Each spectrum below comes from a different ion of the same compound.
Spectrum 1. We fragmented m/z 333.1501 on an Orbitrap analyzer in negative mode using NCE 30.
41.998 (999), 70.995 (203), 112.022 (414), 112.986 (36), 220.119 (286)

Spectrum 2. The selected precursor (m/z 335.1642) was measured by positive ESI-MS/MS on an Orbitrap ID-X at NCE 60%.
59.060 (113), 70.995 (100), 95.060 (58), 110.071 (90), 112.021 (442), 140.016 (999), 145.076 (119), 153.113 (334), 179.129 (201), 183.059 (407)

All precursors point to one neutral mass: 334.1574 from 333.1501 as [M-H]-, 334.1569 from 335.1642 as [M+H]+.
1. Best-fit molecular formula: C15H22N6OS
2. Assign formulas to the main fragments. from the [M+H]+ precursor, 183.059 C8H11N2OS+, 179.129 C9H15N4+, 153.113 C7H13N4+, 140.016 C6H6NOS+, 112.021 C5H6NS+
3. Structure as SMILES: CCNc1cc(NCCNC(=O)c2sc(C)nc2C)nc(C)n1
